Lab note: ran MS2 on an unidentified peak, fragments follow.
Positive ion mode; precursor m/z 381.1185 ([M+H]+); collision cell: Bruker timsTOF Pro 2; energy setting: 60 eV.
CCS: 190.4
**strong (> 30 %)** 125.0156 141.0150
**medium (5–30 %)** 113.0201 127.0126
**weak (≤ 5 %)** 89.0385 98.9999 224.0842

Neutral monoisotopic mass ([M+H]+): 381.1185 - 1.0073 = 380.1112 Da
Mass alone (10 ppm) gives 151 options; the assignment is C19H19ClF2N2O2, error +2.4 ppm, RDBE 10.
Main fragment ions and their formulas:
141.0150 C7H3F2O+, loss of C12H17ClN2O
113.0201 C6H3F2+, loss of C13H17ClN2O2
89.0385 C7H5+, loss of C12H15ClF2N2O2
Parts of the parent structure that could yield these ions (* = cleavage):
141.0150 *C(=O)c1ccc(F)cc1F
113.0201 *c1ccc(F)cc1F
89.0385 *Cc1cccc(*)c1
Match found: C19H19ClF2N2O2 / CN(Cc1cccc(Cl)c1)C(=O)CCCNC(=O)c1ccc(F)cc1F
